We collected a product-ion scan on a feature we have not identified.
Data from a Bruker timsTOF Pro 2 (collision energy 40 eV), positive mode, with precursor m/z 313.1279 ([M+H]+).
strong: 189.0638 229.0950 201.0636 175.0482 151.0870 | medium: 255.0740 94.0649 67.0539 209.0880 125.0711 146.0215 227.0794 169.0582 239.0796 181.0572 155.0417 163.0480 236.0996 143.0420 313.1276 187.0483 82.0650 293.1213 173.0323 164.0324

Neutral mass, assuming [M+H]+: 313.1279 - 1.0073 = 312.1206 Da.
Within 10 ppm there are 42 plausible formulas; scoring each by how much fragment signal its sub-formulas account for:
C10H21ClN4O5 +1.8 ppm, 73%
C9H21N4O6P +2.4 ppm, 82%
C14H15F3N4O +2.7 ppm, 94%
C12H12N10O +3.4 ppm, 84%
C11H16N6O5 +7.7 ppm, 87%
Anyone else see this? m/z 293.1213 fits C14H15F2N4O+ from C14H15F3N4O but nothing from C11H16N6O5.
Final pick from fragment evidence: C14H15F3N4O, at +2.7 ppm, RDBE 8.
The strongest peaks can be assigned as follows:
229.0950 C11H12F3N2+, loss of C3H4N2O
201.0636 C9H8F3N2+, loss of C5H8N2O
189.0638 C8H8F3N2+, loss of C6H8N2O
175.0482 C7H6F3N2+, loss of C7H10N2O
151.0870 C8H11N2O+, loss of C6H5F3N2
Fragments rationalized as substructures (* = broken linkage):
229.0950 *C1CCCN(c2cccc(C(F)(F)F)n2)C1
151.0870 *CCCC(C*)c1nc(C)no1
We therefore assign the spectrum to c1(C2CCCN(c3cccc(C(F)(F)F)n3)C2)nc(C)no1, a compound of formula C14H15F3N4O.
